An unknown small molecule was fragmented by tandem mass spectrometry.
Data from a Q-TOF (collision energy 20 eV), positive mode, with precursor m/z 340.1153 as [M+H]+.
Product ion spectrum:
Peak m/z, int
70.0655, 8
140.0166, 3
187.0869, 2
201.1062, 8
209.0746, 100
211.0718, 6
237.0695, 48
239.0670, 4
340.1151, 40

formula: C15H21N3O2S2
smiles: Cc1nc(CC(=O)N2CCCC2C(=O)N2CCSCC2)cs1
